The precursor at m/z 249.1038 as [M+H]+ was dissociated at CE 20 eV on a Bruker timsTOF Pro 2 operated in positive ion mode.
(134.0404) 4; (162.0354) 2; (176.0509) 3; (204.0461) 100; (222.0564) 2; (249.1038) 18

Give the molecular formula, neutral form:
C13H13FN2O2
Losses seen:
C2H7N (dimethylamine or ethylamine) to 204.0461
Resolved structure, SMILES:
Cc1oc(-c2ccccc2F)nc1C(=O)N(C)C
